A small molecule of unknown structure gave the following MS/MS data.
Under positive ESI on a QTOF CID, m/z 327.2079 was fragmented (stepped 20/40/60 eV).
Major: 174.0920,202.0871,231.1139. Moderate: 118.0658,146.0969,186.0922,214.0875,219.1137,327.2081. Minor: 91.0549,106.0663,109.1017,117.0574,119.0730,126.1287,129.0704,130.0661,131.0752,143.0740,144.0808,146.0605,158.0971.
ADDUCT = [M+H-H2O]+
FORMULA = C20H28N2O3
SMILES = CC1(C)CCCC1(O)CNC(=O)Cc1cccc(N2CCCC2=O)c1
